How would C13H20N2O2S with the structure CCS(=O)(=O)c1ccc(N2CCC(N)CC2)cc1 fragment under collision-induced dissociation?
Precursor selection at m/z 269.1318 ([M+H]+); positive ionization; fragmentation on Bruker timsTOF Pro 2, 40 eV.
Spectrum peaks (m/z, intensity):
m/z = 105.0579 152.0173 159.1048 170.0280 198.0591 224.0748 252.1059
height = 19 34 100 30 51 22 11
annotation = [C7H7N+] [C7H6NOS+] [C11H13N+] [C7H8NO2S+] [C9H12NO2S+] [C11H14NO2S+] [C13H18NO2S+]
Ion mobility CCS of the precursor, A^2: 167.1
